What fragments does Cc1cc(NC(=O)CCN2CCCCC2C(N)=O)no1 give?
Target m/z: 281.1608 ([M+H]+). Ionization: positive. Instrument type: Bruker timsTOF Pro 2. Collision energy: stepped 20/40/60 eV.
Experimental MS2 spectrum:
large, > 30 %	84.0811 [C5H10N+] 141.1030 [C7H13N2O+]
medium, 5–30 %	96.0811 [C6H10N+] 113.1078 [C6H13N2+] 153.0661 [C7H9N2O2+] 236.1400 [C12H18N3O2+] 281.1613 [C13H21N4O3+]
small, ≤ 5 %	99.0557 [C4H7N2O+]
